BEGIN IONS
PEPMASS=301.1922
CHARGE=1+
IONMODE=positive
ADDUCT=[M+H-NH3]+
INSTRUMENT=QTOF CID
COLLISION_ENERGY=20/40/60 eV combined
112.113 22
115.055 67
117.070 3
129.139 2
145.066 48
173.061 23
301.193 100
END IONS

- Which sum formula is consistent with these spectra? C18H27N3O2
- Formula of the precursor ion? C18H25N2O2+
- Assigned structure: COc1cccc2c1CCC2(N)C(=O)NCCC1CCNCC1
